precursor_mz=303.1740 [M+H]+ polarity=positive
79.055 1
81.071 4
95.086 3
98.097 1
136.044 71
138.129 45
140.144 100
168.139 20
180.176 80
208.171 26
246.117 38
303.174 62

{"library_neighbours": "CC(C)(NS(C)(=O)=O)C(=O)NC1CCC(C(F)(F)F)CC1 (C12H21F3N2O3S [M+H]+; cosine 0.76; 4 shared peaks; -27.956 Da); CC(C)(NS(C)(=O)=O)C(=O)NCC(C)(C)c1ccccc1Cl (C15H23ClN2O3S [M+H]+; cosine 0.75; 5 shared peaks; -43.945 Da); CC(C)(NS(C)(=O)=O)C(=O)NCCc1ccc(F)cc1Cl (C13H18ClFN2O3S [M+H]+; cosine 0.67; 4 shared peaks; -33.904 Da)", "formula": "C14H26N2O3S", "fragments": "246.117 C11H20NO3S+; 208.171 C13H22NO+; 180.176 C12H22N+; 168.139 C10H18NO+; 140.144 C9H18N+; 138.129 C9H16N+; 136.044 C4H10NO2S+; 81.071 C6H9+", "smiles": "CC(C)(NS(C)(=O)=O)C(=O)N1CCC2(CCCC2)CC1", "instrument": "Bruker timsTOF Pro 2", "collision_energy": "20/40/60 eV combined", "ccs": "168.6"}
